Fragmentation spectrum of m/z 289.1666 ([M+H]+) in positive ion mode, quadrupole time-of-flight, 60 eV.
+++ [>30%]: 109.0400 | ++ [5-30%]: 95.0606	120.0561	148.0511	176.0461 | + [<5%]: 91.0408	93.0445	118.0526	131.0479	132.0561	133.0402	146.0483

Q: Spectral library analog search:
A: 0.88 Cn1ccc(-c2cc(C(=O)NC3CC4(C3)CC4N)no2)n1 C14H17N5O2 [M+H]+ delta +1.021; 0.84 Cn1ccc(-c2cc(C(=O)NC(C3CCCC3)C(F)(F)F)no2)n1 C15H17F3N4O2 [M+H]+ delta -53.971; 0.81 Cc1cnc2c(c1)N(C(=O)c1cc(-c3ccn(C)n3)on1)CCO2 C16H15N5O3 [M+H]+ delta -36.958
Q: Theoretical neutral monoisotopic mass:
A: 288.1586
Q: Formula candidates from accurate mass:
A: C7H22ClFN8O (+1.4 ppm), C12H21FN4O3 (-1.5 ppm), C15H20N4O2 (+2.4 ppm), C13H25N2O3P (-3.3 ppm), C10H20F4N4O (+6.9 ppm); 15 CHNOPSFCl formulas within 10 ppm
Q: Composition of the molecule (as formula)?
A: C15H20N4O2
Q: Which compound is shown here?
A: rac-5-(1-methyl-1H-pyrazol-3-yl)-N-{[(1R,2S)-2-(propan-2-yl)cyclopropyl]methyl}-1,2-oxazole-3-carboxamide
Q: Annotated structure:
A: CC(C)C1CC1CNC(=O)c1cc(-c2ccn(C)n2)on1
